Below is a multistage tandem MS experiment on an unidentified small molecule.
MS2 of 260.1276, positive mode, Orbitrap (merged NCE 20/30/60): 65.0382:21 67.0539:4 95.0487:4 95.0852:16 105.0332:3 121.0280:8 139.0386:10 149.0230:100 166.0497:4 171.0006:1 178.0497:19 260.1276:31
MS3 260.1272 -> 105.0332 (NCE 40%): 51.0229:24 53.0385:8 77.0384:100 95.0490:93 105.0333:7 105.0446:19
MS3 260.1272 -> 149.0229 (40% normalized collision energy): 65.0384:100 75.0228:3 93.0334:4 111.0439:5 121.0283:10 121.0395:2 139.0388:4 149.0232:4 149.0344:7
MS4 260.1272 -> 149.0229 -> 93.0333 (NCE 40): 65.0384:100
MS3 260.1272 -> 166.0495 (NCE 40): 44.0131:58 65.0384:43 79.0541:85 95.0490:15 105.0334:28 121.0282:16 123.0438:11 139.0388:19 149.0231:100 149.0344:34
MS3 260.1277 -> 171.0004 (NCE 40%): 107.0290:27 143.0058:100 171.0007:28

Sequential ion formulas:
C15H18NO3+ -(C8H13NO2)-> C7H5O+
C15H18NO3+ -(C7H13N)-> C8H5O3+ -(C2O2)-> C6H5O+
C15H18NO3+ -(C7H10)-> C8H8NO3+
- Adduct: [M+H]+
- Formula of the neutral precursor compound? C15H17NO3
- Can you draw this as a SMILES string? CC1(C)C2CN(C(=O)c3ccc(C(=O)O)cc3)CC21
